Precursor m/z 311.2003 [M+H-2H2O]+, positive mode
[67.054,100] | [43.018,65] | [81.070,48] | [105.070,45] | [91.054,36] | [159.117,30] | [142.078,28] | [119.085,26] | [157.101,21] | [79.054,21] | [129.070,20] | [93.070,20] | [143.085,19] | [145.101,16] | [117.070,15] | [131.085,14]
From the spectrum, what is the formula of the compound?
C21H30O4
Class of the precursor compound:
Steroids and steroid derivatives / Oxosteroids
SMILES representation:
CC(=O)C1=CCC2C3CC=C4CC(O)CC(O)C4(C)C3C(O)CC12C
Instrument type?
Orbitrap ID-X
CE:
NCE 60
